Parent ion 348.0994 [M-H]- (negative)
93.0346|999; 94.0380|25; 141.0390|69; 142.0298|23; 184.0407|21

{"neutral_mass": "349.1063", "candidate_formulas": "C19H15N3O4 (+1.2 ppm), C10H23NO10S (+6.9 ppm), C16H25ClFNS2 (-9.8 ppm); 88 CHNOPSFCl formulas within 10 ppm", "formula": "C19H15N3O4", "precursor_ion": "C19H14N3O4-", "fragments": "93.0346 C6H5O-", "smiles": "c1ccc(OCc2c(C(=O)Nc3nonc3C)oc3ccccc23)cc1", "instrument": "Bruker timsTOF Pro 2", "collision_energy": "60 eV", "ccs": "182.3"}
